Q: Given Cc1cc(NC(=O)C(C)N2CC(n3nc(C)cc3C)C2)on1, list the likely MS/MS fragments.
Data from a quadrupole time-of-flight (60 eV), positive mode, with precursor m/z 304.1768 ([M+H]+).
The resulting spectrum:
DOMINANT:
135.092
INTERMEDIATE:
82.029,82.066,97.076,109.076,121.076,123.092,178.134
